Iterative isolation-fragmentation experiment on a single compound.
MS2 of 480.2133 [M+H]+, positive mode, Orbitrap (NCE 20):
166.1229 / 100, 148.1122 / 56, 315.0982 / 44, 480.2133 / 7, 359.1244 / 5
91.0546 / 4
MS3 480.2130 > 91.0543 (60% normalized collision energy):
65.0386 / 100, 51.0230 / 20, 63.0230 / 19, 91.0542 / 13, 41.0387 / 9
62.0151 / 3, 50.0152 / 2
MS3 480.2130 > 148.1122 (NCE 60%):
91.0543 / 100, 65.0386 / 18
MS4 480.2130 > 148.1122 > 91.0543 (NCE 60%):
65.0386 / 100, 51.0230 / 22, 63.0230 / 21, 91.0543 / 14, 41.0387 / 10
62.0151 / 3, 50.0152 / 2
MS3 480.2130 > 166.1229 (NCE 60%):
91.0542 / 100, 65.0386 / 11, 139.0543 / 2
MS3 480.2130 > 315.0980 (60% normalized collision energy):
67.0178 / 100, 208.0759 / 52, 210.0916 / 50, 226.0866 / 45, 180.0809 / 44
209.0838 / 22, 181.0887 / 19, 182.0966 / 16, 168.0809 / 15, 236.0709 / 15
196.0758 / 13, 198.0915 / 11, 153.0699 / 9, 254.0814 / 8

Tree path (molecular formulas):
C26H30N3O6+ -(C19H23N3O6)-> C7H7+
C26H30N3O6+ -(C16H16N2O6)-> C10H14N+ -(C3H7N)-> C7H7+
C26H30N3O6+ -(C16H14N2O5)-> C10H16NO+
C26H30N3O6+ -(C10H15NO)-> C16H15N2O5+
FORMULA	C26H29N3O6
SMILES	COC(=O)C1=C(C)NC(C)=C(C(=O)OCCN(C)Cc2ccccc2)C1c1cccc([N+](=O)[O-])c1
NAME	Nicardipine
